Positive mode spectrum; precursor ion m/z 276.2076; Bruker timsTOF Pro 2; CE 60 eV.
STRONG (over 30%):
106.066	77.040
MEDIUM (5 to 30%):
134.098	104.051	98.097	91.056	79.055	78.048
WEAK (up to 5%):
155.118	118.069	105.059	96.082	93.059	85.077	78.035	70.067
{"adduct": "[M+H]+", "formula": "C16H25N3O", "smiles": "CCN(CC(=O)NC1CCCN(C)C1)c1ccccc1"}
